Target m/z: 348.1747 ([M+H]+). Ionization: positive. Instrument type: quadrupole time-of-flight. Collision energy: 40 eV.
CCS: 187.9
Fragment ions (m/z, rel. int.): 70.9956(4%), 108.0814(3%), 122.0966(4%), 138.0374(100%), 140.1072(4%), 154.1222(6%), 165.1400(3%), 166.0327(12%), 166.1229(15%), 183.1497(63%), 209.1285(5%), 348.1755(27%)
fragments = 183.1497 C10H19N2O+; 166.1229 C10H16NO+; 138.0374 C7H8NS+
formula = C18H25N3O2S
smiles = O=C(Cc1csc(C2CC2)n1)N1CC2(CCNCC2)C2COCC21
